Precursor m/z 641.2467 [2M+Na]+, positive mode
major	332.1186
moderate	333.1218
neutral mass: 309.1289
formula: C15H17F2N3O2
instrument: Bruker timsTOF Pro 2
collision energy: 20 eV
ccs: 237.3
